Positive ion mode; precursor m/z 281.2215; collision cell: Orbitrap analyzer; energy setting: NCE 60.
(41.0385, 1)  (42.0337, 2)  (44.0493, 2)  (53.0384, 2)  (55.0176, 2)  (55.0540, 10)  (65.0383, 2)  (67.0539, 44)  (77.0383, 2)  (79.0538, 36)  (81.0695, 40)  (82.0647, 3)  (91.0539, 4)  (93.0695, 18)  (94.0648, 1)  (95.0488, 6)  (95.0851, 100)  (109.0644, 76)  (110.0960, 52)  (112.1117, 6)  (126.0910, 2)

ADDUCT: [M+H]+
FORMULA: C16H28N2O2
SMILES: COC1CCC(CNC(=O)C2NCC23CCCC3)CC1
